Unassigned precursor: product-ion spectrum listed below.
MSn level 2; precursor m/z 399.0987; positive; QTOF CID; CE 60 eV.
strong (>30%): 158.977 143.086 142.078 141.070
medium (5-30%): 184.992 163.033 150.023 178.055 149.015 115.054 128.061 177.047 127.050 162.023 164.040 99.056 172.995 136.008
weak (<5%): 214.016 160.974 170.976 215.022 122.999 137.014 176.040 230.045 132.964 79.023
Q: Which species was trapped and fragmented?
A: [M+H]+
Q: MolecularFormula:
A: C17H20Cl2N4O3
Q: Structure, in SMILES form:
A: O=C(NCCN1C(=O)CNC1=O)N1CCC(c2c(Cl)cccc2Cl)CC1
